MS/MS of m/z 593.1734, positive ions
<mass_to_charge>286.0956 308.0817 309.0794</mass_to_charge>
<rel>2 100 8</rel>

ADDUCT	[2M+Na]+
FORMULA	C15H12FN3O2
INSTRUMENT	Bruker timsTOF Pro 2
COLLISION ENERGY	20 eV
CCS	237.5
